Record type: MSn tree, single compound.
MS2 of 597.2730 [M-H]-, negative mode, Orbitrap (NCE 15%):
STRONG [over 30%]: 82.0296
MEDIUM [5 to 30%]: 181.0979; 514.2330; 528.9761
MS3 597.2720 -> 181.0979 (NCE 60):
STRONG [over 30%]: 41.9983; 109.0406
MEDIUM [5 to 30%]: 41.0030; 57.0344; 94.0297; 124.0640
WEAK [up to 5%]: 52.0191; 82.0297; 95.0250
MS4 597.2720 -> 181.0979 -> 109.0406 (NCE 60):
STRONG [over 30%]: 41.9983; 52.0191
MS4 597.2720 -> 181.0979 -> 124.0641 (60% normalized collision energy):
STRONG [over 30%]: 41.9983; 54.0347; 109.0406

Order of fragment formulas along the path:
C31H38FN4O7- -(C22H25FN2O5)-> C9H13N2O2- -(C4H8O)-> C5H5N2O-
C31H38FN4O7- -(C22H25FN2O5)-> C9H13N2O2- -(C3H5O)-> C6H8N2O-
FORMULA: C31H39FN4O7
CLASS: Carboxylic acids and derivatives / Carboxylic acid derivatives
SMILES: CCOC(=O)C=CC(CC1CCNC1=O)NC(=O)C(CC(=O)C(NC(=O)c1cc(C)on1)C(C)C)Cc1ccc(F)cc1
NAME: Rupintrivir
